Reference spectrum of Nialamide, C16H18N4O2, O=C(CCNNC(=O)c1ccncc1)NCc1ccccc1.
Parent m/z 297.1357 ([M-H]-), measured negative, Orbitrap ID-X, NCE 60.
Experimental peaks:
[41.003, 18%] (C2HO-);[41.998, 71%] (CNO-);[57.009, 100%] (CHN2O-);[78.034, 5%] (C5H4N-);[92.050, 9%];[103.030, 19%] (C6H3N2-);[120.045, 55%];[121.041, 8%] (C6H5N2O-);[132.046, 3%];[136.051, 100%] (C6H6N3O-);[148.051, 29%] (C7H6N3O-);[148.077, 6%] (C9H10NO-)
